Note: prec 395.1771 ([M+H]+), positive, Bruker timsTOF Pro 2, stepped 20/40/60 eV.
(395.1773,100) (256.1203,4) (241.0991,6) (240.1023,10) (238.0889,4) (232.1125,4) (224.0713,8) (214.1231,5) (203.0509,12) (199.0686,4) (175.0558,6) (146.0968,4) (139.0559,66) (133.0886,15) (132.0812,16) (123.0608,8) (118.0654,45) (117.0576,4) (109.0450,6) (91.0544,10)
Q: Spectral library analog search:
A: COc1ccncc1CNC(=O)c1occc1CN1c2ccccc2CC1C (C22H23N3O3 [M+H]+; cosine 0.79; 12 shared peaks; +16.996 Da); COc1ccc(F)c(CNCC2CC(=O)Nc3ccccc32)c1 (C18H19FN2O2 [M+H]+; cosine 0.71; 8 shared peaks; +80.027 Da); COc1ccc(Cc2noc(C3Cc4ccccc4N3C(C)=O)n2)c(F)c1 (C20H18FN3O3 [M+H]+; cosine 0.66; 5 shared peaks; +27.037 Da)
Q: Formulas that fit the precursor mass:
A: C23H23FN2O3 (+1.4 ppm), C18H32ClO5P (+5.7 ppm), C11H29F2N6O3PS (-7.4 ppm); 110 CHNOPSFCl formulas within 10 ppm
Q: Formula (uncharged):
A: C23H23FN2O3
Q: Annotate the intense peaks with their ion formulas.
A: 139.0559 C8H8FO+; 132.0812 C9H10N+; 118.0654 C8H8N+
Q: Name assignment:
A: N-{[4-fluoro-3-(hydroxymethyl)phenyl]methyl}-3-[(2-methyl-2,3-dihydro-1H-indol-1-yl)methyl]furan-2-carboxamide
Q: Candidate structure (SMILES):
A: CC1Cc2ccccc2N1Cc1ccoc1C(=O)NCc1ccc(F)c(CO)c1
